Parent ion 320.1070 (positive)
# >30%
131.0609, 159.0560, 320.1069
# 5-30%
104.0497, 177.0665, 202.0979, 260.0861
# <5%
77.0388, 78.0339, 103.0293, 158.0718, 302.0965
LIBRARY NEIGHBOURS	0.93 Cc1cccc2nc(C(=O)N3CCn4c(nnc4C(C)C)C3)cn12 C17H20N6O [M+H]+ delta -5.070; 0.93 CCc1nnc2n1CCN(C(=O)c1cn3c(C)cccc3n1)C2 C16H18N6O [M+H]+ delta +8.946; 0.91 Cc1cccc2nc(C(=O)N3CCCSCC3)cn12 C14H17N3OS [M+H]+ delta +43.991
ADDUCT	[M+H]+
CANDIDATE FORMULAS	C7H19ClFN7O2S (+1.2 ppm), C15H17N3O3S (+2.1 ppm), C14H20Cl2FN3 (-6.6 ppm), C10H21ClF2N3O2P (-9.6 ppm); 60 CHNOPSFCl formulas within 10 ppm
FORMULA	C15H17N3O3S
NEUTRAL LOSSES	C2H4O2 (acetic acid) to 260.0861
GROUPS	carboxylic acid; amide; thioether; pyridine; imidazole
SMILES	Cc1cccc2nc(C(=O)N3CCSCC3CC(=O)O)cn12
INSTRUMENT	Bruker timsTOF Pro 2
COLLISION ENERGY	stepped 20/40/60 eV
CCS	171.1
